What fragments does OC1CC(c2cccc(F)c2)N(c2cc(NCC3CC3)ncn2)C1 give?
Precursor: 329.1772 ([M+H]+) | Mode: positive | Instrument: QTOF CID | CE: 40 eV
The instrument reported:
mz:329.178 ab:60; mz:311.167 ab:10; mz:287.132 ab:14; mz:275.131 ab:85; mz:257.120 ab:13; mz:207.125 ab:94; mz:178.122 ab:19; mz:165.078 ab:35; mz:163.090 ab:25; mz:153.078 ab:100; mz:149.096 ab:10; mz:149.082 ab:12; mz:148.074 ab:13; mz:147.062 ab:14; mz:135.066 ab:9; mz:124.074 ab:10; mz:123.067 ab:14; mz:111.067 ab:13; mz:109.041 ab:15; mz:99.092 ab:7
CCS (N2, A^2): 179.2
